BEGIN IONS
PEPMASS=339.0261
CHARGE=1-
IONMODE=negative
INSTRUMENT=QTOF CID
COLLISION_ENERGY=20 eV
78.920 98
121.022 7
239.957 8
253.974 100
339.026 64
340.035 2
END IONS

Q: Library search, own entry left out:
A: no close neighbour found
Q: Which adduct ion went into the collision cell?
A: [M-H]-
Q: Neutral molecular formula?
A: C13H14BrFN4O
Q: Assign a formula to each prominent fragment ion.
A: 253.974 C9H6BrFN3-, 239.957 C8H4BrFN3-, 78.920 Br-
Q: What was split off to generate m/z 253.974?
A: C4H7NO
Q: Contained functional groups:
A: amide; pyridine; pyrazole; aryl fluoride; aryl bromide
Q: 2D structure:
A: CCCNC(=O)Cn1cc(Br)c(-c2ccc(F)cn2)n1
